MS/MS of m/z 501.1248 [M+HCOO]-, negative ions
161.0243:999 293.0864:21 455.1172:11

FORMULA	C20H24O12
NP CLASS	Shikimates and Phenylpropanoids / Coumarins
SMILES	O=c1ccc2ccc(OC3OC(COC4OCC(O)(CO)C4O)C(O)C(O)C3O)cc2o1
NAME	apiosylskimmin
REPORTED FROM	Phlojodicarpus villosus, Angelica pubescens, Angelica decursiva
INSTRUMENT	Orbitrap ID-X
COLLISION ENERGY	NCE 20%
